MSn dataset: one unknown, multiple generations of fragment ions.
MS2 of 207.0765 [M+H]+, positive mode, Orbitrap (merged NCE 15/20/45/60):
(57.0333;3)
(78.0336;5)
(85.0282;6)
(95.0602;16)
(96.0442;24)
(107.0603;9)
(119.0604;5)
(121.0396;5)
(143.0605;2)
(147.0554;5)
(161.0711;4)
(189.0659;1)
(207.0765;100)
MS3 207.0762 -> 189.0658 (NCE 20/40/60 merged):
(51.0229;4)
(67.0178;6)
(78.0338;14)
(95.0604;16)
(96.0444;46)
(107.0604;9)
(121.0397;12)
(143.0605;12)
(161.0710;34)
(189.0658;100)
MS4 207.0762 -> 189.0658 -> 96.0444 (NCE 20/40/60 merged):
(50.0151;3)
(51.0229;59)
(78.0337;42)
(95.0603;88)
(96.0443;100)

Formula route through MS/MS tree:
C10H11N2O3+ -(H2O)-> C10H9N2O2+ -(C5H3NO)-> C5H6NO+
- Formula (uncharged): C10H10N2O3
- Suggested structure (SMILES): CC1(C(=O)O)CC(=O)N=C2C=CC=CN21
